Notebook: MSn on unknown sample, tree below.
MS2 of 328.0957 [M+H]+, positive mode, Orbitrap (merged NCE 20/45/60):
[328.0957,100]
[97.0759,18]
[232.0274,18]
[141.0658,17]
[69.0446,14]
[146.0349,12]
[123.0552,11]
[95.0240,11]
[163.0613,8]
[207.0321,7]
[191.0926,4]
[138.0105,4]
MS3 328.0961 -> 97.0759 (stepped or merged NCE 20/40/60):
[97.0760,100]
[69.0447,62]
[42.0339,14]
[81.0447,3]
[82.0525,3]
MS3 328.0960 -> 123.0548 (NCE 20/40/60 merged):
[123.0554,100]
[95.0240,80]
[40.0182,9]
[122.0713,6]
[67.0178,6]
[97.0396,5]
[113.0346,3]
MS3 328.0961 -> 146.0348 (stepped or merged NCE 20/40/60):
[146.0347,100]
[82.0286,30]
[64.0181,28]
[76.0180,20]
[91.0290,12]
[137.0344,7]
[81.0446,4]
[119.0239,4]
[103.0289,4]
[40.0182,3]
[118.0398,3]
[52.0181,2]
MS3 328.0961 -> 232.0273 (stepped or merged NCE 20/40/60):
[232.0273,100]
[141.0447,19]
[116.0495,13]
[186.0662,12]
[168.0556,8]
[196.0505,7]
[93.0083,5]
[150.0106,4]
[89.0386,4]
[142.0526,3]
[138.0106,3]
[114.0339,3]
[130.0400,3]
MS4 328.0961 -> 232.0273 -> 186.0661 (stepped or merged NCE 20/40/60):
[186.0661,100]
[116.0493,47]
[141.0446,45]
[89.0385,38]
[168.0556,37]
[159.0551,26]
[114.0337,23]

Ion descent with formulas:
C16H15ClN5O+ -(C11H6ClN3O)-> C5H9N2+
C16H15ClN5O+ -(C10H8ClN3)-> C6H7N2O+
C16H15ClN5O+ -(C5H8N2)-> C11H7ClN3O+
- Candidate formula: C16H14ClN5O
- Tentative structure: c1ccc(-c2ncc(NC(=O)c3ccn(CC)n3)cn2)cc1Cl
